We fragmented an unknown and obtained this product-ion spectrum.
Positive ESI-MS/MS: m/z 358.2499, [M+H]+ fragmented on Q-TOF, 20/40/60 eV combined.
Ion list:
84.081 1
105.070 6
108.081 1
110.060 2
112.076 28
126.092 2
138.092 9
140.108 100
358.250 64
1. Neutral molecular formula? C21H31N3O2
2. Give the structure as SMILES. O=C(NCc1cccc(CN2CCCC2)c1)C1(N2CCOCC2)CCC1
